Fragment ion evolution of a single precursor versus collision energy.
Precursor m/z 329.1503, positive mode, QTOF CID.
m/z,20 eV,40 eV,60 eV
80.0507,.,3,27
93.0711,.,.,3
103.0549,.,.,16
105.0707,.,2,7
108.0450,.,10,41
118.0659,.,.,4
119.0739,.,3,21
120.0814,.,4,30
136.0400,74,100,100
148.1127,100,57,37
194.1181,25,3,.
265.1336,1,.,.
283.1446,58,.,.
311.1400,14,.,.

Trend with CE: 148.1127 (C10H14N+) dominant early, 136.0400 (C7H6NO2+) dominant late.
{"adduct": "[M+H]+", "formula": "C18H20N2O4", "smiles": "CCN(C(=O)c1ccc(C)[nH]c1=O)C(Cc1ccccc1)C(=O)O"}
